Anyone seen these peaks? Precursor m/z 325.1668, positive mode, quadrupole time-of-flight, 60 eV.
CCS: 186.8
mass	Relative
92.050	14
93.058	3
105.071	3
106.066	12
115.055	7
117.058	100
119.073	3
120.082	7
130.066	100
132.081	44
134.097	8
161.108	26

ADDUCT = [M+H]+
PRECURSOR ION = C18H21N4O2+
FRAGMENTS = 161.108 C10H13N2+, 132.081 C9H10N+, 130.066 C9H8N+, 117.058 C8H7N+, 92.050 C6H6N+
FORMULA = C18H20N4O2
RDBE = 11
GROUPS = tertiary amine, pyridine, pyrrolidine, furan
SMILES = Cc1cc(-c2nnc(CN3CCC(c4cccnc4)C3)o2)c(C)o1
